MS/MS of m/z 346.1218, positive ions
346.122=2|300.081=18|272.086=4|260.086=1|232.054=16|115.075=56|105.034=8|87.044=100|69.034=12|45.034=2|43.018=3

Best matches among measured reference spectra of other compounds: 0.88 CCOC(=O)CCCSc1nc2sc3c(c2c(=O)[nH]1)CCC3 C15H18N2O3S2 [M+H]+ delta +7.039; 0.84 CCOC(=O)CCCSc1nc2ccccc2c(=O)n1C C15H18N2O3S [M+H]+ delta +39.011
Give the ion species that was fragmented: [M+H]+
What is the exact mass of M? 345.1147
Formula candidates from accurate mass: C17H19N3O3S (-0.5 ppm), C16H21ClFNO4 (+0.6 ppm), C11H18F3N3O6 (-0.7 ppm), C9H21ClFN7O2S (-1.4 ppm), C12H26Cl2N3O2P (+1.6 ppm); 35 CHNOPSFCl formulas within 5 ppm
State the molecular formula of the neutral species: C17H19N3O3S
The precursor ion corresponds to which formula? C17H20N3O3S+
Identify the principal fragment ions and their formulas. 300.081 C15H14N3O2S+, 272.086 C14H14N3OS+, 232.054 C11H10N3OS+, 115.075 C6H11O2+, 105.034 C7H5O+, 87.044 C4H7O2+, 69.034 C4H5O+
What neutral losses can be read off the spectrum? C2H6O (ethanol) to 300.081
Characteristic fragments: 105.034 = benzoyl
Predicted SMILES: CCOC(=O)CCCSc1ccc(NC(=O)c2ccccc2)nn1
Instrument: Orbitrap ID-X
CE: 30% (normalized)
